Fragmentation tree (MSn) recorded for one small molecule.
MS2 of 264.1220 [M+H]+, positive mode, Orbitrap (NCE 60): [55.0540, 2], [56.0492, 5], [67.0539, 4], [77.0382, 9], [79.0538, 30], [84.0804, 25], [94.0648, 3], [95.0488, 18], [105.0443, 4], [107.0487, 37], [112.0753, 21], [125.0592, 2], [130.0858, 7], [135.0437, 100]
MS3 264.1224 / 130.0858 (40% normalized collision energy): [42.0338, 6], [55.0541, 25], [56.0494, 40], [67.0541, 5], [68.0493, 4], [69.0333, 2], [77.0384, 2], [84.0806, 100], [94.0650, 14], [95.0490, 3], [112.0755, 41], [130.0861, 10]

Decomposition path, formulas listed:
C14H18NO4+, minus C8H6O2 gives C6H12NO2+
Q: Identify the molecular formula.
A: C14H17NO4
Q: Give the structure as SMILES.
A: c1(C)ccc(O)c(C(=O)N2CCC(C(=O)O)CC2)c1
